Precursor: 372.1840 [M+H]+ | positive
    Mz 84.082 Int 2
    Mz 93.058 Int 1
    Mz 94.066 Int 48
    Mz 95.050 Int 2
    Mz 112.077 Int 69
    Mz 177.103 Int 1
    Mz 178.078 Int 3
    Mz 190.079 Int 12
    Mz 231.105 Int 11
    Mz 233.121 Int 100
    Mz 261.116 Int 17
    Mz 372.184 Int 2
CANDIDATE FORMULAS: C20H26N3O2P (+1.2 ppm), C19H22FN5O2 (+2.6 ppm), C19H30FNOS2 (+3.9 ppm), C13H27F2N5O3S (-9.5 ppm); 55 CHNOPSFCl formulas within 10 ppm
FORMULA: C19H22FN5O2
FRAGMENTS: 261.116 C13H14FN4O+; 233.121 C12H14FN4+; 231.105 C12H12FN4+; 190.079 C10H9FN3+; 112.077 C6H10NO+
GROUPS: amide; secondary amine; benzene ring; pyrrolidine; aryl fluoride
SMILES: O=C(C1CC2OCCC2N1)N1CCn2c(Cc3cccc(F)c3)nnc2C1
INSTRUMENT: Bruker timsTOF Pro 2
COLLISION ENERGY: 40 eV
CCS: 183.6
